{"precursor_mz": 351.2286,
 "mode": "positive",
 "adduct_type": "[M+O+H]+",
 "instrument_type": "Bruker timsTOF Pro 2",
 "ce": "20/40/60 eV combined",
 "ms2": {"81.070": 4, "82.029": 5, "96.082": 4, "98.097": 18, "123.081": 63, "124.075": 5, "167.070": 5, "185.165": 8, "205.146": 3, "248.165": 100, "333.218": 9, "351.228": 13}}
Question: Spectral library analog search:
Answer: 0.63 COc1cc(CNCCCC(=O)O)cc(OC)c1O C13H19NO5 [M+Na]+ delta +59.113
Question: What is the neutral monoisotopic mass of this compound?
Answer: 334.2256
Question: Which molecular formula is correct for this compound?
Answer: C19H30N2O3
Question: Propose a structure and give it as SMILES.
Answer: CCC1CN(C(=O)C(C)c2cc(C)oc2C)CC1N1CCOCC1
